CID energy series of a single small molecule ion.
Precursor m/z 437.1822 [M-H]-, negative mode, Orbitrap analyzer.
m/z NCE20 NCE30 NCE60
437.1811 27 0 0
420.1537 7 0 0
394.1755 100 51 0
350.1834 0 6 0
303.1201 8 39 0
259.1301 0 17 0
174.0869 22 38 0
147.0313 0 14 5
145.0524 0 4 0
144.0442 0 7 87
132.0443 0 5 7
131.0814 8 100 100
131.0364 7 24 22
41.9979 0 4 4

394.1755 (C22H24N3O4-) is most intense at low collision energy but is overtaken by 131.0814 (C5H11N2O2-) at high collision energy.
{"fragments": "394.1755 C22H24N3O4-, 303.1201 C15H17N3O4-, 174.0869 C6H12N3O3-, 131.0814 C5H11N2O2-", "formula": "C23H26N4O5", "smiles": "c1cc2c(ccn2CC(=O)NC(CCCNC(N)=O)C(=O)O)cc1OCc1ccccc1", "name": "EiM08-11065"}
